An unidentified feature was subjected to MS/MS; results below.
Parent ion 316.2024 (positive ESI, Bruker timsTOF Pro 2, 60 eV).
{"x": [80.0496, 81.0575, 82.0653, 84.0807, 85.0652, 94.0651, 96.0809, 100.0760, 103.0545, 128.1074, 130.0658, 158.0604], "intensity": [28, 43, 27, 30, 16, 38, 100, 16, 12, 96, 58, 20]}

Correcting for [M+H]+, the parent compound comes out at 316.2024 - 1.0073 = 315.1951 Da.
Entry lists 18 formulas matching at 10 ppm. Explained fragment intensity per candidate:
C18H25N3O2 +1.4 ppm, 100%
C15H26FN3O3 -2.2 ppm, 82%
C11H22FN9O +6.3 ppm, 84%
Fragments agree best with C18H25N3O2, which has 8 rings plus double bonds and a +1.4 ppm error.
Observed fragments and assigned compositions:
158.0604 C10H8NO+, loss of C8H18N2O
130.0658 C9H8N+, loss of C9H18N2O2
128.1074 C7H14NO+, loss of C11H12N2O
96.0809 C6H10N+, loss of C12H16N2O2
94.0651 C6H8N+, loss of C12H18N2O2
84.0807 C5H10N+, loss of C13H16N2O2
82.0653 C5H8N+, loss of C13H18N2O2
81.0575 C5H7N+, loss of C13H19N2O2
80.0496 C5H6N+, loss of C13H20N2O2
Substructure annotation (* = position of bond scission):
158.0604 *Cc1cc2ccccc2[nH]c1=O
128.1074 *CC1CC(OC)CN1C
96.0809 *CC1CC(*)CN1C
94.0651 *CC1CC(*)CN1C
The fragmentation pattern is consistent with COC1CC(CN(C)Cc2cc3ccccc3[nH]c2=O)N(C)C1, formula C18H25N3O2.
Note: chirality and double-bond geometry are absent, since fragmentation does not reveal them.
